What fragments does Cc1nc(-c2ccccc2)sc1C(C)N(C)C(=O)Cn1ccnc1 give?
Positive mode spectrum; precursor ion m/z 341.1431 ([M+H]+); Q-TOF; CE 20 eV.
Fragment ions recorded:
140.082	67	C6H10N3O+
166.098	9	C8H12N3O+
202.069	46	C12H12NS+
216.049	4
341.144	100	C18H21N4OS+
CCS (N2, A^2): 184.4
